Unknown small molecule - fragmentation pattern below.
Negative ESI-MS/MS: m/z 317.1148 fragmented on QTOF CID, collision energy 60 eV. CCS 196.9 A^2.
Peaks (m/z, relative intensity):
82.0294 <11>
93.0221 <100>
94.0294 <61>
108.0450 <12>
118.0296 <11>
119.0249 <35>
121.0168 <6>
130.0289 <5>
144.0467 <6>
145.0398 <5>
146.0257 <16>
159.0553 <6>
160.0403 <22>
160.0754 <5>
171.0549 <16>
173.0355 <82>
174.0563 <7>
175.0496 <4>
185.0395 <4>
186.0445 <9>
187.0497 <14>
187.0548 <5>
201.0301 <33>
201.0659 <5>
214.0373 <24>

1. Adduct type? [M-H]-
2. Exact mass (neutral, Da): 318.1216
3. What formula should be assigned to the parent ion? C16H17N2O5-
4. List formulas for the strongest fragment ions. 119.0249 C6H3N2O-; 94.0294 C5H4NO-; 93.0221 C5H3NO-
5. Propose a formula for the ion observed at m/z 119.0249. C6H3N2O-
6. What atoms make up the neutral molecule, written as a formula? C16H18N2O5
7. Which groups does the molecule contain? carboxylic acid, amide, pyridine, furan
8. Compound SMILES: Cc1oc(CNC(=O)c2ccc(OC(C)C)nc2)cc1C(=O)O
